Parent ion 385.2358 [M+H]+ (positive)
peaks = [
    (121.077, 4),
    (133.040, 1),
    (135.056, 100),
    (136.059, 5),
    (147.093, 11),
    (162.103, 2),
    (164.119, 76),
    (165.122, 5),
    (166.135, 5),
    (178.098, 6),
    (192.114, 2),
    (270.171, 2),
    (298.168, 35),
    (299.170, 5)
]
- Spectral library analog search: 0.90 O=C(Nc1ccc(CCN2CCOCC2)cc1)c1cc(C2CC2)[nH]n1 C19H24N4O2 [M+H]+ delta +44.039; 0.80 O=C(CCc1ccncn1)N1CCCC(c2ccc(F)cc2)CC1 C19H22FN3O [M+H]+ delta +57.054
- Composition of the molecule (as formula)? C20H28N6O2
- State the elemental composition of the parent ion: C20H29N6O2+
- List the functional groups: amide, tertiary amine, piperidine, morpholine, pyrazole
- SMILES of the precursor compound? O=C(c1n[nH]c2c1CCC2)N1CCCC(c2[nH]ncc2CN2CCOCC2)C1
- Which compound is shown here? 4-{[5-(1-{1H,4H,5H,6H-cyclopenta[c]pyrazole-3-carbonyl}piperidin-3-yl)-1H-pyrazol-4-yl]methyl}morpholine
- Which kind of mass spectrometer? Bruker timsTOF Pro 2
- Collision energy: 40 eV
- CCS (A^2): 189.0
